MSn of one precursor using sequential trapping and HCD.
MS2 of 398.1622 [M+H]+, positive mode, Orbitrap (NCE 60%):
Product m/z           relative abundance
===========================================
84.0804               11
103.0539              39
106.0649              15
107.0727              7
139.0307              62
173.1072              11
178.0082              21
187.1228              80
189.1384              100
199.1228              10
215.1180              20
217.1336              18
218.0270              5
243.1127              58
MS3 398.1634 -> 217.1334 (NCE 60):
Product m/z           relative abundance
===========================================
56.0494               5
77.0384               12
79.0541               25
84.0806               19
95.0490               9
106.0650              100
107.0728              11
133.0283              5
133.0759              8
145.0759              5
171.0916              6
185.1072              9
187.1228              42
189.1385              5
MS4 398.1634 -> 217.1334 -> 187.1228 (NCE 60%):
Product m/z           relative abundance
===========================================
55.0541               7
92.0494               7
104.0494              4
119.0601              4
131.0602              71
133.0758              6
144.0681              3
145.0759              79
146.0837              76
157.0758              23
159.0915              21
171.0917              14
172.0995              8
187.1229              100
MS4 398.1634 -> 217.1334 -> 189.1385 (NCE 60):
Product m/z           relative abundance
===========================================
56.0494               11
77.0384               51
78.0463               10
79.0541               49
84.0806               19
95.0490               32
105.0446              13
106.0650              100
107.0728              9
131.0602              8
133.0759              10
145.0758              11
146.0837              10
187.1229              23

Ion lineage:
C22H25ClN3O2+ -(C9H8ClNO)-> C13H17N2O+ -(CH2O)-> C12H15N2+
C22H25ClN3O2+ -(C9H8ClNO)-> C13H17N2O+ -(CO)-> C12H17N2+
- Composition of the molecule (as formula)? C22H24ClN3O2
- Output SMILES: CN1C(=O)C2CCCCN2c2ccc(C(=O)NCCc3ccc(Cl)cc3)cc21
- What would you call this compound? N-[2-(4-CHLOROPHENYL)ETHYL]-5-METHYL-6-OXO-5H,6H,6AH,7H,8H,9H,10H-PYRIDO[1,2-A]QUINOXALINE-3-CARBOXAMIDE
